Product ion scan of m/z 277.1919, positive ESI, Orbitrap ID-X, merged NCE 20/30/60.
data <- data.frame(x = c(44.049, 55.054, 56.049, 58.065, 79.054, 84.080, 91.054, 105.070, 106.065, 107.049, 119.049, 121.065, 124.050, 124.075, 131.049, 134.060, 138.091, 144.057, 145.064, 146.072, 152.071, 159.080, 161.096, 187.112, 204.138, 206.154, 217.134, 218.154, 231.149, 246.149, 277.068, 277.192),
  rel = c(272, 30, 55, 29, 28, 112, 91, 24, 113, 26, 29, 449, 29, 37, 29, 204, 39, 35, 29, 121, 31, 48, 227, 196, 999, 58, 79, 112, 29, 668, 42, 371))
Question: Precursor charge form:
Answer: [M+H]+
Question: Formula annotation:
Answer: C16H24N2O2
Question: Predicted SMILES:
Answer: COc1ccc(C2C(CNC(C)=O)CCCN2C)cc1
